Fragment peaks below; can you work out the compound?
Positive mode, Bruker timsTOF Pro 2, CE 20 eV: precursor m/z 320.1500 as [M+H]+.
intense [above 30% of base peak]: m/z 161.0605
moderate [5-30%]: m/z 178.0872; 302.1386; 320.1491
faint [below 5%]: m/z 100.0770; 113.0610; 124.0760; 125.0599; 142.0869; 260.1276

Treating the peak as [M+H]+ leaves a neutral of 320.1500 - 1.0073 = 319.1427 Da.
Got 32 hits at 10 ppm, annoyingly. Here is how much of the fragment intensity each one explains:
C18H17N5O -1.8 ppm, 99%
C8H23FN5O5P +2.0 ppm, 93%
C17H21NO5 +2.4 ppm, 100%
C15H18FN5O2 -5.4 ppm, 92%
C8H20F3N7OS +7.9 ppm, 98%
Result: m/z 113.0610 explained (C6H9O2+, C17H21NO5); not explained (C18H17N5O).
Top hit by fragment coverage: C17H21NO5 [+2.4 ppm, RDBE 8]
Sub-formulas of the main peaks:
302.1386 C17H20NO4+, loss of water (H2O)
178.0872 C10H12NO2+, loss of C7H10O3
161.0605 C10H9O2+, loss of C7H13NO3
142.0869 C7H12NO2+, loss of C10H10O3
125.0599 C7H9O2+, loss of C10H13NO3
100.0770 C5H10NO+, loss of C12H12O4
Confirmed: C1COCCC1(CC(=O)O)NC(=O)c1ccc2c(c1)CCOC2 (C17H21NO5).
